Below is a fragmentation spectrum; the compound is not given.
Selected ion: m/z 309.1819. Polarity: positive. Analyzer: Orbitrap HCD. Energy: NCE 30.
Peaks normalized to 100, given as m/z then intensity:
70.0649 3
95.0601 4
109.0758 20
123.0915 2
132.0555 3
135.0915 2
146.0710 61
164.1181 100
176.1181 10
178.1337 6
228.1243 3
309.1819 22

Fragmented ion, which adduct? [M+H]+
Formula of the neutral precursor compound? C17H20N6
Best-matching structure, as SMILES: Cn1cncc1C1CCN(Cc2ccnc3nccnc23)CC1
